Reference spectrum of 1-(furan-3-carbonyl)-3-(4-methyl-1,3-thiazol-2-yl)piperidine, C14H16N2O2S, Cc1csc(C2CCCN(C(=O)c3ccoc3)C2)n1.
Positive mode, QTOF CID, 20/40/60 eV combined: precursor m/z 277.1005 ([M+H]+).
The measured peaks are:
95.013:1000 C5H3O2+;
277.101:813 C14H17N2O2S+;
166.069:730 C9H12NS+;
151.046:166 C8H9NS+;
150.038:102 C8H8NS+;
168.067:46;
178.087:44 C10H12NO2+;
137.030:33 C7H7NS+
Collision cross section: 156.7
